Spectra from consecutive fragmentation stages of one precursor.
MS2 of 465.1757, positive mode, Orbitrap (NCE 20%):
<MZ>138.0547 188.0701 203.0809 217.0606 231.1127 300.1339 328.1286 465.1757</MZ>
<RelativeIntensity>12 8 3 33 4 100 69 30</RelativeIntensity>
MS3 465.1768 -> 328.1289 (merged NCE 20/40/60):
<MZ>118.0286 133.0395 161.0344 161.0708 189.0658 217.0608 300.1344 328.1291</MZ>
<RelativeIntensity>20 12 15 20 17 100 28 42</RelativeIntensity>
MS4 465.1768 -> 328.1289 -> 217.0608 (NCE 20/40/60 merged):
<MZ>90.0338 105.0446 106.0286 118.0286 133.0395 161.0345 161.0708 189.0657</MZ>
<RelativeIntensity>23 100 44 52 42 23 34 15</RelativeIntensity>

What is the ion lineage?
C24H25N4O6+ -(C7H7NO2)-> C17H18N3O4+ -(C6H9NO)-> C11H9N2O3+
1. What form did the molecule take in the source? [M+H]+
2. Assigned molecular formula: C24H24N4O6
3. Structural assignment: c1cc(NC(=O)C2CCN(C(=O)c3ccc4c(=O)n(CC)c(=O)[nH]c4c3)CC2)cc2c1OCO2
